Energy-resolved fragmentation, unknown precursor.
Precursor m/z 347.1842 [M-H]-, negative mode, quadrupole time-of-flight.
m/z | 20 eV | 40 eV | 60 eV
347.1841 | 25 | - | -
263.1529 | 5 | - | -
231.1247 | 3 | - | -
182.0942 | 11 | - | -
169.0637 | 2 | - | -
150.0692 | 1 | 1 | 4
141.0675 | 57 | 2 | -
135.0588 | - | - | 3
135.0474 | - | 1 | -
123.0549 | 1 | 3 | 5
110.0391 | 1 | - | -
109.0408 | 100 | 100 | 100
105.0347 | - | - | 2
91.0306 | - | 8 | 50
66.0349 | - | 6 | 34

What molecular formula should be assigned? C16H24N6O3
Structural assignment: CCCc1cc(NC(=O)N2CC(OC)CC2c2nc(C)no2)n(C)n1
